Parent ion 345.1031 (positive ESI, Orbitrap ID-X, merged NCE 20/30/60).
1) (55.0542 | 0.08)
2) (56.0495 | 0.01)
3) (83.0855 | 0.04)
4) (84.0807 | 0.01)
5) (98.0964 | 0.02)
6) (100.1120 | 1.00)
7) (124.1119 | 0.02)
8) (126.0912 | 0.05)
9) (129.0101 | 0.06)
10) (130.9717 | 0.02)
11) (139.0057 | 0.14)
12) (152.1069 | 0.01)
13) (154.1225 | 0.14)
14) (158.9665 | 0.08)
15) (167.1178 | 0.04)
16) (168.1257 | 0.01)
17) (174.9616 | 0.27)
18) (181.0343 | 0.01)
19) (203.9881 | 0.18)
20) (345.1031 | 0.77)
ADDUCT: [M+H]+
FORMULA: C15H21ClN2O3S
FRAGMENTS: 203.9881 C7H7ClNO2S+, 174.9616 C6H4ClO2S+, 158.9665 C6H4ClOS+, 154.1225 C9H16NO+, 126.0912 C7H12NO+, 100.1120 C6H14N+, 83.0855 C6H11+, 55.0542 C4H7+
SMILES: CC1CCN(C(=O)CCNS(=O)(=O)c2ccc(Cl)cc2)CC1
